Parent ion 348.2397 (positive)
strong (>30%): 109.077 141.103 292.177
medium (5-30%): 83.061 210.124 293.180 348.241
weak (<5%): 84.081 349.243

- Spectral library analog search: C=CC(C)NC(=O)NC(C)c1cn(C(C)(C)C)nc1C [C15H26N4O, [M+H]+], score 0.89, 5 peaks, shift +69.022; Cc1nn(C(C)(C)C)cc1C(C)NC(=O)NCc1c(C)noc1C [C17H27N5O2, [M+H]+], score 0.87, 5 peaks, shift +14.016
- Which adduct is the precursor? [M+H]+
- Give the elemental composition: C18H29N5O2
- Formula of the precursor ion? C18H30N5O2+
- Identify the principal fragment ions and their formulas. 292.177 C14H22N5O2+; 210.124 C10H16N3O2+; 141.103 C7H13N2O+; 109.077 C6H9N2+; 83.061 C4H7N2+
- Best-matching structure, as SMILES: Cc1nn(C(C)(C)C)cc1C(C)NC(=O)N1CC(=O)N(CC2CC2)C1
- Which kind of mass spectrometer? Bruker timsTOF Pro 2
- Which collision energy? 20 eV
- CCS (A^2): 196.6
